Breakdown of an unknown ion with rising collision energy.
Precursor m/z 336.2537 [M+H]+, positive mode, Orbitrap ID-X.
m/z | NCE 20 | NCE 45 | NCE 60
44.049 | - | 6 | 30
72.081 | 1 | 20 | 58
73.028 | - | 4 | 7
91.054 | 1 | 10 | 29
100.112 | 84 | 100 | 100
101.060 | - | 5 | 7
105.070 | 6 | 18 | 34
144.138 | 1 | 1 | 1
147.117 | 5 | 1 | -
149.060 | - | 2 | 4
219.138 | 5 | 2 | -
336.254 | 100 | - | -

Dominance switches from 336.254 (C20H34NO3+) to 100.112 (C6H14N+) across the collision energy range.
{"formula": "C20H33NO3", "class": "Phenylpropanes", "name": "Oxeladin", "smiles": "CCN(CC)CCOCCOC(=O)C(CC)(CC)c1ccccc1"}
